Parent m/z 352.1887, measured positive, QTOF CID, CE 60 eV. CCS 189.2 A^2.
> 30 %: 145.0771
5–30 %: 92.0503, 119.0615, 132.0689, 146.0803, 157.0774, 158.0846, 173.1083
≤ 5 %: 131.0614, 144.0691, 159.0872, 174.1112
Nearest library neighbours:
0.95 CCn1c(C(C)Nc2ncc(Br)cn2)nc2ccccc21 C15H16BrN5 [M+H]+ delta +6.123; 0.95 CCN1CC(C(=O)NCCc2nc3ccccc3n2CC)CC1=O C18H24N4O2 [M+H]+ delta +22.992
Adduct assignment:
[M+H]+
What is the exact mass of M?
351.1808
Which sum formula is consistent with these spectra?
C18H21N7O
Can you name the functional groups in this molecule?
methoxy, benzene ring, imidazole, pyrimidine
Top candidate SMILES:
CCn1c(C(C)Nc2cc(COC)nc3ncnn23)nc2ccccc21
